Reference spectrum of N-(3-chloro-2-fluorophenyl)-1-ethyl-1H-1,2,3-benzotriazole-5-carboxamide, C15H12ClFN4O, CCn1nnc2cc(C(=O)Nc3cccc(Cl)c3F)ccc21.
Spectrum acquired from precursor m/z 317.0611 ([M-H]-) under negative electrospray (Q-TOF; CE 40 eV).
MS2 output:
• (269.025,100.0%) = C13H6ClN4O-
• (241.017,96.7%)
• (115.030,86.1%) = C7H3N2-
• (240.009,37.4%)
• (151.991,24.7%) = C7H3ClNO-
Ion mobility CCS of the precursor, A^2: 174.5
